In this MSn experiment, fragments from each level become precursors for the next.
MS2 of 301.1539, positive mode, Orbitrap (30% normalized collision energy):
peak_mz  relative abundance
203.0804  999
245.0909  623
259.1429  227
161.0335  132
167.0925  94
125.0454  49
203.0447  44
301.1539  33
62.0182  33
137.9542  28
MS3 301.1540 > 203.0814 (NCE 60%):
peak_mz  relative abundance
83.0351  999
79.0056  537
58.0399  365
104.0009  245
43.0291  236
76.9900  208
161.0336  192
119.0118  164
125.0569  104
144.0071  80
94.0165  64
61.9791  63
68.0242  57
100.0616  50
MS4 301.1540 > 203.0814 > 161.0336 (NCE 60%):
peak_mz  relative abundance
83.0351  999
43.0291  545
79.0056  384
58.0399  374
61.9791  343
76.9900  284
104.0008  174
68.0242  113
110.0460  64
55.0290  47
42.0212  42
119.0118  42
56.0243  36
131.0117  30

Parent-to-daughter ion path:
C12H22ClN6O+ -(C6H10O)-> C6H12ClN6+ -(C3H6)-> C3H6ClN6+
Adduct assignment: [M+H]+. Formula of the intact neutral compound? C12H21ClN6O. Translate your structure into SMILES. CCCCN(NC(C)=O)c1nc(Cl)nc(NC(C)C)n1.
